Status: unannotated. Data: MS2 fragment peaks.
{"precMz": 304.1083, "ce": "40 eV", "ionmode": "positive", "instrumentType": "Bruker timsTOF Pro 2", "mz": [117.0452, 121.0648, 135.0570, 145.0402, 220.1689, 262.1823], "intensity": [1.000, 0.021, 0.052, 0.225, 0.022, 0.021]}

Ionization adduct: [M+H-NH3]+. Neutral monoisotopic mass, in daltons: 320.1273. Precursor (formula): C18H14N3O2+. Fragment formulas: 145.0402 C8H5N2O+, 117.0452 C7H5N2+. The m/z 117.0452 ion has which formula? C7H5N2+. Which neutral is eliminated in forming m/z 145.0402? C10H9NO. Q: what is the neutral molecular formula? C18H16N4O2. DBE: 13. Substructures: amide, benzene ring, pyridine. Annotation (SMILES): NC(=O)C1Cc2ccccc2CN1C(=O)c1ccc2cc[nH]c2n1.
